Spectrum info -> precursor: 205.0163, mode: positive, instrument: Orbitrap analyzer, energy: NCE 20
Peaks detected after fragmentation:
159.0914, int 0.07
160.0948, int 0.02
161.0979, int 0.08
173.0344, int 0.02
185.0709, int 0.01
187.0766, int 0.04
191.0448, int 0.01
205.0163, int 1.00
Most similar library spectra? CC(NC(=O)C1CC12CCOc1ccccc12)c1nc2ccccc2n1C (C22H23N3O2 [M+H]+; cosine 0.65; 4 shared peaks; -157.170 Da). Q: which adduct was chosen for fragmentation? [M+H-H2O]+. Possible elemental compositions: C10H7ClN2O2 (-0.1 ppm), C9H7N2O3P (+0.7 ppm), C6H5F3N4S (+4.0 ppm); 10 CHNOPSFCl formulas within 5 ppm. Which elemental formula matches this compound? C10H7ClN2O2.
